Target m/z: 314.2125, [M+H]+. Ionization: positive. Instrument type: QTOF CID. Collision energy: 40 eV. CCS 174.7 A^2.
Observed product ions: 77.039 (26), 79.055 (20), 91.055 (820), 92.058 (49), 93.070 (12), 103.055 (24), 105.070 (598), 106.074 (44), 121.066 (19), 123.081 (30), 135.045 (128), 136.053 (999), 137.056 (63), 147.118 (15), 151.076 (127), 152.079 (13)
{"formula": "C20H27NO2", "precursor_ion": "C20H28NO2+", "fragments": "151.076 C9H11O2+, 136.053 C8H8O2+, 135.045 C8H7O2+, 105.070 C8H9+, 91.055 C7H7+", "groups": "methoxy; secondary amine; benzene ring", "smiles": "COc1cccc(CNC(c2ccccc2)C(C)(C)C)c1OC", "name": "[(2,3-dimethoxyphenyl)methyl](2,2-dimethyl-1-phenylpropyl)amine"}
